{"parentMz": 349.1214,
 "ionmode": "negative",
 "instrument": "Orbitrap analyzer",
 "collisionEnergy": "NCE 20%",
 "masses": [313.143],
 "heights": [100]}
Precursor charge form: [M+Cl]-. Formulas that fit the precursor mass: C10H24FN4O4P (+0.3 ppm), C19H22O4 (+0.6 ppm), C14H25F3O2S (-2.3 ppm), C13H23N4O3P (+3.9 ppm); 18 CHNOPSFCl formulas within 5 ppm. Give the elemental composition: C19H22O4. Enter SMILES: O=C(CCCCc1ccc(O)cc1)CCc1ccc(O)c(O)c1. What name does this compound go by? 1-(3,4-dihydroxyphenyl)-7-(4-hydroxyphenyl)heptan-3-one.
